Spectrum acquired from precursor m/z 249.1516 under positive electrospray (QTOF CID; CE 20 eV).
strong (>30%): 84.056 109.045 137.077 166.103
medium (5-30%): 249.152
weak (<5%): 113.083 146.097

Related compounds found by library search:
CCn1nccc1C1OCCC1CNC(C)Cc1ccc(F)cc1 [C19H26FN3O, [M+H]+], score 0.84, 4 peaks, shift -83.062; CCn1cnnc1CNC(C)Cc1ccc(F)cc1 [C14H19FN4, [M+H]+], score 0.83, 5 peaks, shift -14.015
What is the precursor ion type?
[M+H]+
So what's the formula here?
C13H17FN4
What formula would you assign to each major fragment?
166.103 C10H13FN+; 137.077 C9H10F+; 113.083 C4H9N4+; 109.045 C7H6F+; 84.056 C3H6N3+
SMILES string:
CC(Cc1ccccc1F)NCc1ncnn1C
